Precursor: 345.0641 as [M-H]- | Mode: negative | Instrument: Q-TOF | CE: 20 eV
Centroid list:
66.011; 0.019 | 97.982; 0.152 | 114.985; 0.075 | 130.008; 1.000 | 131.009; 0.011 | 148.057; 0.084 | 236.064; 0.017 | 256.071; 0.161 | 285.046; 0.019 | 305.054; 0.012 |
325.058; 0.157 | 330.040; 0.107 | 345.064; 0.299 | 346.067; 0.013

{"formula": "C13H13F3N4O2S", "smiles": "COc1nnc(NC(=O)NCc2ccccc2CC(F)(F)F)s1"}
